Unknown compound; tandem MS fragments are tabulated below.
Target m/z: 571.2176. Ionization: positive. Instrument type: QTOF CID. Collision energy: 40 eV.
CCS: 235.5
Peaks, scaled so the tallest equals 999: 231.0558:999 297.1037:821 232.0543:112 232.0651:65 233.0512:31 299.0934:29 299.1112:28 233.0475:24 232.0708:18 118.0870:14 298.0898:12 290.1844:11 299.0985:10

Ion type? [2M+Na]+. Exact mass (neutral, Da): 274.1140. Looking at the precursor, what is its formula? C30H36N4NaO2S2+. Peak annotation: 297.1037 C15H18N2NaOS+, 232.0651 C10H13N2NaOS+, 231.0558 C10H12N2NaOS+. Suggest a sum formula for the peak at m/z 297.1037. C15H18N2NaOS+. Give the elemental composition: C15H18N2OS. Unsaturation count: 8. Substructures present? amide; thiazole. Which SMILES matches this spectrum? O=C(NC(c1nccs1)C1CC1)C1CC2C=CC1C2.
